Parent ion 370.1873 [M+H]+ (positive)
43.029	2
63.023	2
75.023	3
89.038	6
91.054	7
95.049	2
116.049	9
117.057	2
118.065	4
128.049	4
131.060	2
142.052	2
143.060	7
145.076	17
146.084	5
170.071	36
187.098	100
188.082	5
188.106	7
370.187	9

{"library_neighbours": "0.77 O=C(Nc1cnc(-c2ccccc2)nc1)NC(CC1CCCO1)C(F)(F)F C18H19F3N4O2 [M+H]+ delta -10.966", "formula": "C19H23N5O3", "fragments": "188.106 C10H12N4+, 187.098 C10H11N4+, 170.071 C10H8N3+, 116.049 C8H6N+, 91.054 C7H7+", "diagnostic_ions": "91.054 = benzyl/tropylium", "class": "Benzodiazines", "groups": "methoxy, aniline nitrogen, benzene ring, pyrimidine", "name": "trimetrexate", "smiles": "Cc1c(CNc2cc(OC)c(OC)c(OC)c2)ccc2nc(N)nc(N)c12", "instrument": "Orbitrap ID-X, MSn scans merged into one pseudo-MS2", "collision_energy": "NCE 20/30/40/60 merged"}
